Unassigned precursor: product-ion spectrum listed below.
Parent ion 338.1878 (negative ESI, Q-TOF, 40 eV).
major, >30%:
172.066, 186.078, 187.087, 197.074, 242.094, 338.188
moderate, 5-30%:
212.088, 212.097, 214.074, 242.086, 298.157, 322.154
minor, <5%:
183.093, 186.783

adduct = [M-H]-
formula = C20H25N3O2
smiles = COc1cccc(-c2nc(C(=O)N(C3CCCC3)C3CC3)c(C)[nH]2)c1
name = N-cyclopentyl-N-cyclopropyl-2-(3-methoxyphenyl)-5-methyl-1H-imidazole-4-carboxamide
